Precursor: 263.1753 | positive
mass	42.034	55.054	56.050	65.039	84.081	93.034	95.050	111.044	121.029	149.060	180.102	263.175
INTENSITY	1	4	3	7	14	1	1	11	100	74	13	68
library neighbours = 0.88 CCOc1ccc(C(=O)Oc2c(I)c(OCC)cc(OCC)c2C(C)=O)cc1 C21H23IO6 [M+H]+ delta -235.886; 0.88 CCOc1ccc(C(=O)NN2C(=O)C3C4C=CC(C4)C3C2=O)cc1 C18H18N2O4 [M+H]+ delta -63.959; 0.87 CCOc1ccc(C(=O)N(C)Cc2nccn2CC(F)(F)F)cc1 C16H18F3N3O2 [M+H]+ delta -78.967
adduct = [M+H]+
neutral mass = 262.1681
formula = C15H22N2O2
fragments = 180.102 C10H14NO2+, 149.060 C9H9O2+, 121.029 C7H5O2+, 84.081 C5H10N+, 65.039 C5H5+
groups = amide; secondary amine; benzene ring; piperidine
smiles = CCOc1ccc(C(=O)N(C)C2CCNCC2)cc1
instrument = Orbitrap ID-X
collision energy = merged NCE 15/20/60
